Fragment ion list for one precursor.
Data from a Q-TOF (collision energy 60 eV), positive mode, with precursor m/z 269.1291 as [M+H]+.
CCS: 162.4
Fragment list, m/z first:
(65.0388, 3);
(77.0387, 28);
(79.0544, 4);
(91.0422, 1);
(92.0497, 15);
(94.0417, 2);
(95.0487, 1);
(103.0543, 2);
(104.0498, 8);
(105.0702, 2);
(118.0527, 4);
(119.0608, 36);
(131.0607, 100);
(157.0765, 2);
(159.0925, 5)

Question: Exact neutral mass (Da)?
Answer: 268.1212
Question: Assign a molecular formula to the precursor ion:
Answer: C16H17N2O2+
Question: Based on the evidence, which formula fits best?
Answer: C16H16N2O2
Question: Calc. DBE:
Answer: 10
Question: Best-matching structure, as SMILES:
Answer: OC(COc1ccccc1)Cn1cnc2ccccc21
